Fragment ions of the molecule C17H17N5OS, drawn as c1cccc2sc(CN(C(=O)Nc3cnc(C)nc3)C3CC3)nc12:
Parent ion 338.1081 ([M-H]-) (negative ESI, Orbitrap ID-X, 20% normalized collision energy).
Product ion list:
# >30%
203.0641 338.1078
# 5-30%
41.9981 134.0064 255.0703 295.1016
# <5%
123.0143 134.0355
